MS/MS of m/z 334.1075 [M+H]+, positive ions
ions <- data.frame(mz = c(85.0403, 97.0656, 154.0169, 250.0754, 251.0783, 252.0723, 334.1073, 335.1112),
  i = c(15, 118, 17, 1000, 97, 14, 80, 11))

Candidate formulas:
C15H16ClN5O2 (+2.9 ppm), C11H14F3N7S (+5.6 ppm), C16H11N7O2 (+8.4 ppm); 74 CHNOPSFCl formulas within 10 ppm
What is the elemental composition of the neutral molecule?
C15H16ClN5O2
Assign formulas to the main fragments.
250.0754 C12H13ClN3O+, 97.0656 C6H9O+
Double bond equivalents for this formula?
10
Q: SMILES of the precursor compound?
Cc1noc(C(Nc2ncc(C#N)cc2Cl)C2CCOCC2)n1
Which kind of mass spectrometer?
Bruker timsTOF Pro 2
Which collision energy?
20 eV
Collision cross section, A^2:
178.8
